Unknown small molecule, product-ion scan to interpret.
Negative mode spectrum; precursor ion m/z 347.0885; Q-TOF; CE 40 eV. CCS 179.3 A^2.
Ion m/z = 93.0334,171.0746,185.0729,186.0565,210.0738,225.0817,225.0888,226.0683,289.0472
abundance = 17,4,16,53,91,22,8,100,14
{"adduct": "[M-H]-", "formula": "C14H18F2N2O4S", "smiles": "CC(CO)NS(=O)(=O)c1ccc(C(=O)N2CC(F)C(F)C2)cc1"}
